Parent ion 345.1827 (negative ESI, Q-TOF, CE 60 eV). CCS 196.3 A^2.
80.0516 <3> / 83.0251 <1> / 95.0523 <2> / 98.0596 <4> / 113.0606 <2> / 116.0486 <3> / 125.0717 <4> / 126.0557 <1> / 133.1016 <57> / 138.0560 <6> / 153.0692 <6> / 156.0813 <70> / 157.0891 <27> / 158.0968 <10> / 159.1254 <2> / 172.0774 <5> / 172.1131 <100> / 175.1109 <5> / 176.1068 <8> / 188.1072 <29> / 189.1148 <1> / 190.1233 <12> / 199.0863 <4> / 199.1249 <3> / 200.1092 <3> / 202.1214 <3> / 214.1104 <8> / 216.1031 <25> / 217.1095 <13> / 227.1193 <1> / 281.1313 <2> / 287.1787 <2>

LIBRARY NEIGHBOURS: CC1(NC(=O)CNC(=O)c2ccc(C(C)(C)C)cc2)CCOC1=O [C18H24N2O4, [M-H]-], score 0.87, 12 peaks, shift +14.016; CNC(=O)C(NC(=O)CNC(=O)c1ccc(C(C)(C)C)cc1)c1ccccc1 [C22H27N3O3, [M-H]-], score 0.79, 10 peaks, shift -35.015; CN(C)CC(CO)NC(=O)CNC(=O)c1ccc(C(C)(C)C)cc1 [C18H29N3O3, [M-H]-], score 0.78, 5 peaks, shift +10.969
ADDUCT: [M-H]-
CANDIDATE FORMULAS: C19H26N2O4 (+2.1 ppm), C20H27FN2S (+6.0 ppm), C19H27ClN4 (-7.1 ppm), C19H29ClF2O (+7.2 ppm); 39 CHNOPSFCl formulas within 10 ppm
FORMULA: C19H26N2O4
GROUPS: lactone, amide, benzene ring
SMILES: CC(C)(C)c1ccc(C(=O)NCC(=O)NC2C(=O)OCC2(C)C)cc1
